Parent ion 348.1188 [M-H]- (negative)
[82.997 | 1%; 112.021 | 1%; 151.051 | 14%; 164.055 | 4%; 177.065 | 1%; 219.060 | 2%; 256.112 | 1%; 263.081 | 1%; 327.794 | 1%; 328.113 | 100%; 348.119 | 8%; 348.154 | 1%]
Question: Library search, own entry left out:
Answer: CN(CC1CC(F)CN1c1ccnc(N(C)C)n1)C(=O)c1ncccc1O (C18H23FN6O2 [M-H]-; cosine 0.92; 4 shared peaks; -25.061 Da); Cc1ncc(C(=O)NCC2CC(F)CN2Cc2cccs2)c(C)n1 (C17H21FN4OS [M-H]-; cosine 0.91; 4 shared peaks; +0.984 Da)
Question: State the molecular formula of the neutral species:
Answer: C17H20FN3O2S
Question: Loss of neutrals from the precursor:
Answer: FH (hydrogen fluoride) to 328.113
Question: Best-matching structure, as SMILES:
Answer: Cn1cc(C(=O)NCC2CC(F)CN2Cc2cccs2)ccc1=O
Question: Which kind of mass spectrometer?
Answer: Bruker timsTOF Pro 2
Question: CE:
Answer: 20 eV
Question: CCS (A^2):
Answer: 186.6
